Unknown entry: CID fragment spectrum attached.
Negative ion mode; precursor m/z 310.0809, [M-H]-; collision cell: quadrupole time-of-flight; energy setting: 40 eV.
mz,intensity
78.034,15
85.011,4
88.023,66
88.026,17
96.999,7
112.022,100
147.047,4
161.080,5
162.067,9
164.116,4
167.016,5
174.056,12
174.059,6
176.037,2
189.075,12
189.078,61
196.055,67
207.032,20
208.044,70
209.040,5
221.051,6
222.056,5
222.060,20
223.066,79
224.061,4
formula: C12H17N5OS2
smiles: CCc1cnc(CN(C)C(=O)Nc2nnc(CC)s2)s1
